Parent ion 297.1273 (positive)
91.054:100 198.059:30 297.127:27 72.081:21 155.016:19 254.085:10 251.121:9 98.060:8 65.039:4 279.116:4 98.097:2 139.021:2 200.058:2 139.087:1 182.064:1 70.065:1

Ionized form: [M+H]+
Formula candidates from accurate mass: C14H18ClFN4 (-1.3 ppm), C14H20N2O3S (+1.9 ppm), C11H21FN2O4S (-2.0 ppm); 33 CHNOPSFCl formulas within 10 ppm
Identify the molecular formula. C14H20N2O3S
Which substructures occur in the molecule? amide; sulfonamide; benzene ring; pyrrolidine
Assigned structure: O=S(=O)(NC(C)C(=O)N1CCCC1)c1cccc(C)c1
Which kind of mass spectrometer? Bruker timsTOF Pro 2
Which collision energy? 20/40/60 eV combined
CCS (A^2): 167.9
